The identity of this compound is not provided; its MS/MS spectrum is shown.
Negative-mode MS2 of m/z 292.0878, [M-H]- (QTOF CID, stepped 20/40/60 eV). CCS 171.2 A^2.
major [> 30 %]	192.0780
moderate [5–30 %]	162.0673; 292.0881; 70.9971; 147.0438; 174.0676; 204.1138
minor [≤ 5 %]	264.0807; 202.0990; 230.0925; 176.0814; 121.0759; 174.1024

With [M-H]- as the ion type, we get M = 292.0878 + 1.0073 = 293.0951.
There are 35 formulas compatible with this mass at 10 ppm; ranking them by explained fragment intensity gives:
C12H15N5O2S +1.5 ppm, 99%
C7H15F4N5OS +5.9 ppm, 99%
C9H16FN5O3S -2.4 ppm, 95%
C7H16ClN9S +4.4 ppm, 95%
C10H14F3N5S +9.8 ppm, 95%
Coverage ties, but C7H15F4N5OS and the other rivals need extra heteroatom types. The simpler C12H15N5O2S is right (+1.5 ppm; RDBE 8).
Consistent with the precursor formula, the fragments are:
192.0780 C9H10N3O2-, loss of C3H4N2S
174.0676 C9H8N3O-, loss of C3H6N2OS
162.0673 C8H8N3O-, loss of C4H6N2OS
Conclusion: 4-methyl-N-[5-(oxan-4-yl)-1H-pyrazol-3-yl]-1,2,3-thiadiazole-5-carboxamide, C12H15N5O2S, C1CC(c2cc(NC(=O)c3snnc3C)n[nH]2)CCO1.
